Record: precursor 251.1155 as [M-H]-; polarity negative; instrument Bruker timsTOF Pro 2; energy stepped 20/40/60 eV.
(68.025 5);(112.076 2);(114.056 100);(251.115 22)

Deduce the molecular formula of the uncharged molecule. C11H16N4O3
Interpreted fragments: 114.056 C5H8NO2-, 68.025 C2H2N3-
What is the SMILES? O=C(O)C1CCCN1C(=O)CCCn1cncn1
